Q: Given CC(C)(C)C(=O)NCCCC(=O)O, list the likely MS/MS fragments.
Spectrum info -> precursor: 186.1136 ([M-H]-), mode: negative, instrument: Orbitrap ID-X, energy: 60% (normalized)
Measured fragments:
Big peaks, > 30 %	41.9981, 100.0763
Mid-size peaks, 5–30 %	54.0345, 142.1233
Small peaks, ≤ 5 %	113.0968, 140.1074
